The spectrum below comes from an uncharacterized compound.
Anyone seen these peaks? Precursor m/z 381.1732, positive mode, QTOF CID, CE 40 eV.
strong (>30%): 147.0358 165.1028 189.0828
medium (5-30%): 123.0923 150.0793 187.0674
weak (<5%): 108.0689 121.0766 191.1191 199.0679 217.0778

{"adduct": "[M+H]+", "formula": "C21H21FN4O2", "rdbe": "13", "smiles": "CC(=O)Nc1ccc(N(C)C(=O)C2CCN(c3ccc(C#N)cc3F)C2)cc1"}
